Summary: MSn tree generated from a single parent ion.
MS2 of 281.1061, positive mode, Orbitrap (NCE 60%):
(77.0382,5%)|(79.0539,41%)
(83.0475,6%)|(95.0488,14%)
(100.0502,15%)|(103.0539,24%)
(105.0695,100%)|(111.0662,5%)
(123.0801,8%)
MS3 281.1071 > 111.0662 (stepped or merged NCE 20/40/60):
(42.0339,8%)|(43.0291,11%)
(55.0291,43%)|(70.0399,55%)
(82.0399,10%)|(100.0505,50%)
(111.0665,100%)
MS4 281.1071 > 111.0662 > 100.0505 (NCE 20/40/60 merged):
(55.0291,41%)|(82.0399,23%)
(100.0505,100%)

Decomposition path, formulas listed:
C12H17N4O2S+ -(C8H10O2S)-> C4H7N4+
1. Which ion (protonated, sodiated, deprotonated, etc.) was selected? [M+H]+
2. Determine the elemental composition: C12H16N4O2S
3. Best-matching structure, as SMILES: Cc1ccc(S(=O)(=O)N(C)Cc2ncn[nH]2)c(C)c1
